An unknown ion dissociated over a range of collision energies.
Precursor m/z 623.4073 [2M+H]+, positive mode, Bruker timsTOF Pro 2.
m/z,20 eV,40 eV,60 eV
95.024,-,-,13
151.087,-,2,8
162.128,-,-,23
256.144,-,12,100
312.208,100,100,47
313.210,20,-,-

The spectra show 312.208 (C19H26N3O+) as the strongest signal at low energy, with 256.144 (C15H18N3O+) taking its place at high energy.
{"formula": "C19H25N3O", "name": "1-(1-tert-butyl-1H-pyrazole-4-carbonyl)-4-phenylpiperidine", "smiles": "CC(C)(C)n1cc(C(=O)N2CCC(c3ccccc3)CC2)cn1"}
